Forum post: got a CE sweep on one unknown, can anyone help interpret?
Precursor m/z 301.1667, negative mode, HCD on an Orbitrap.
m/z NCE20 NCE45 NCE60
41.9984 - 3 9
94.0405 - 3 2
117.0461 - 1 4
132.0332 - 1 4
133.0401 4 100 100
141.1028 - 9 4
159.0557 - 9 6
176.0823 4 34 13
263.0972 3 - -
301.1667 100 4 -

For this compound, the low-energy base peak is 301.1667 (C16H21N4O2-) and the high-energy base peak is 133.0401 (C7H5N2O-).
1. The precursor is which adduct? [M-H]-
2. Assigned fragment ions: 176.0823 C9H10N3O-, 133.0401 C7H5N2O-
3. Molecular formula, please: C16H22N4O2
4. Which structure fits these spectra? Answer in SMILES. C(CC(=O)NCCn1c(=O)[nH]c2ccccc21)C1CCNC1
